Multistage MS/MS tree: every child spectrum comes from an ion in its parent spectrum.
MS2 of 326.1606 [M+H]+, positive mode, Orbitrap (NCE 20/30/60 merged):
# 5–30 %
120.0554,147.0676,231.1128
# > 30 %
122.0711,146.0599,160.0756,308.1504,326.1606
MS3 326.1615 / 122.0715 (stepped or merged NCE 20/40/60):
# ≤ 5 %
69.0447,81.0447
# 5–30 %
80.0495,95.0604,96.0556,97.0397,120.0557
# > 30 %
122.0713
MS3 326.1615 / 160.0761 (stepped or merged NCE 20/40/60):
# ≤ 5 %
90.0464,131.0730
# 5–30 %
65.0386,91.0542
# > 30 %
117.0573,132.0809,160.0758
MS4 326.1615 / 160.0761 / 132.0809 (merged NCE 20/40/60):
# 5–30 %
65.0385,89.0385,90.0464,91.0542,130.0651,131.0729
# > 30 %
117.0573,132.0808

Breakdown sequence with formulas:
C17H20N5O2+, minus C11H12N2O2 gives C6H8N3+
C17H20N5O2+, minus C7H10N4O gives C10H10NO+, minus CO gives C9H10N+
- what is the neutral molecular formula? C17H19N5O2
- Molecule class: Indoles and derivatives / N-alkylindoles
- Output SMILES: c1(OCC(=O)NCCNc2ncccn2)cccc2c1ccn2C
